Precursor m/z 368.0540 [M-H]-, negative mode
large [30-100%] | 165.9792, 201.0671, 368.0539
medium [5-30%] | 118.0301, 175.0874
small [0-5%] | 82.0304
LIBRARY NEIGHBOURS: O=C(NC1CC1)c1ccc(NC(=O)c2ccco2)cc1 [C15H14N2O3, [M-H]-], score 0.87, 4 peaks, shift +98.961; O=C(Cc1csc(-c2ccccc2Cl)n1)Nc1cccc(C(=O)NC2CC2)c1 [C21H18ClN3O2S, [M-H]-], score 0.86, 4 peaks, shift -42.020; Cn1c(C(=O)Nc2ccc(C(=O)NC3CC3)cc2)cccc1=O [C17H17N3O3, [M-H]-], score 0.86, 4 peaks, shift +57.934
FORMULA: C18H15N3O2S2
FRAGMENTS: 201.0671 C11H9N2O2-; 175.0874 C10H11N2O-; 165.9792 C7H4NS2-; 118.0301 C7H4NO-
GROUPS: amide, benzene ring, thiophene, thiazole
SMILES: c1c(NC(=O)c2csc(-c3cccs3)n2)cccc1C(=O)NC1CC1
NAME: N-[3-(cyclopropylcarbamoyl)phenyl]-2-(thiophen-2-yl)-1,3-thiazole-4-carboxamide
INSTRUMENT: Bruker timsTOF Pro 2
COLLISION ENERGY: 20/40/60 eV combined
CCS: 197.5
